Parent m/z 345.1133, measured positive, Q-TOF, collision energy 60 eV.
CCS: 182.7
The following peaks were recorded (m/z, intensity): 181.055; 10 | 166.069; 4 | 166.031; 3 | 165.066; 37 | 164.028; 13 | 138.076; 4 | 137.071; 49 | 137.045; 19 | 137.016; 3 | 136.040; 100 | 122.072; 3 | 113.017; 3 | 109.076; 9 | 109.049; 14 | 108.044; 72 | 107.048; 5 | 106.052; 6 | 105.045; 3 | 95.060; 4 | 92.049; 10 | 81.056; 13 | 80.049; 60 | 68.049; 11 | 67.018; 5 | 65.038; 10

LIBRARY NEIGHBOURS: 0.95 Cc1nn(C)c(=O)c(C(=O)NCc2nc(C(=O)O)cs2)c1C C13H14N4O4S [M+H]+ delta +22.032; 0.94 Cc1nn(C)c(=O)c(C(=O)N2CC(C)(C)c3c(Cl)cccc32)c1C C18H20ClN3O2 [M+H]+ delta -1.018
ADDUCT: [M+H]+
NEUTRAL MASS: 344.1055
FORMULA: C15H16N6O2S
SMILES: Cc1nn(C)c(=O)c(C(=O)Nc2nc(-c3cnn(C)c3)cs2)c1C
NAME: 2,5,6-trimethyl-N-[4-(1-methyl-1H-pyrazol-4-yl)-1,3-thiazol-2-yl]-3-oxo-2,3-dihydropyridazine-4-carboxamide
